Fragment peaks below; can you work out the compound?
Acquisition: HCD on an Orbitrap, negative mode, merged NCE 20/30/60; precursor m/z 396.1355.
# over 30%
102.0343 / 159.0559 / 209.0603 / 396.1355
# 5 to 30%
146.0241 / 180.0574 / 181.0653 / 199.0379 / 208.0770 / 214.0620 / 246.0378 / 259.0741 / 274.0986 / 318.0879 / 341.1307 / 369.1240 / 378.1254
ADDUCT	[M-H]-
FORMULA	C24H19N3O3
GROUPS	amide, ketone, benzene ring
SMILES	Cn1nc(CNC(=O)c2ccccc2C(=O)c2ccccc2)c2ccccc2c1=O
